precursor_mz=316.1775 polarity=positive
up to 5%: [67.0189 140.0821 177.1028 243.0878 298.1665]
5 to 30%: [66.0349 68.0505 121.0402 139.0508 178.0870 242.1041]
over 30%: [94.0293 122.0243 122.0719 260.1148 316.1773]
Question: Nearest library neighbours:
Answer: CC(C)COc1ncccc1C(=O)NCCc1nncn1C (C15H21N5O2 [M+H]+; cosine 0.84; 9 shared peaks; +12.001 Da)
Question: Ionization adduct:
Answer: [M+H]+
Question: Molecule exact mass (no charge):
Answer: 315.1695
Question: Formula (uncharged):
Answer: C16H21N5O2
Question: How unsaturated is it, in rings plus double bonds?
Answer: 9
Question: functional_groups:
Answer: amide; pyridine
Question: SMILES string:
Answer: CCC(C)Oc1cc(C(=O)NCc2nc(C3CC3)n[nH]2)ccn1
Question: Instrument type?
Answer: Bruker timsTOF Pro 2
Question: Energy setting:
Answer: 20/40/60 eV combined
Question: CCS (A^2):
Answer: 188.5
